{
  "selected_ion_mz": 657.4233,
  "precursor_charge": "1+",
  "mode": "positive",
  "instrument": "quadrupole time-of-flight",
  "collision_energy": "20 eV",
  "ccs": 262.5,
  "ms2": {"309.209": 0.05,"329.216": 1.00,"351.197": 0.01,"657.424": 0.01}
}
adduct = [2M+H]+
formula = C16H26F2N4O
rdbe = 5
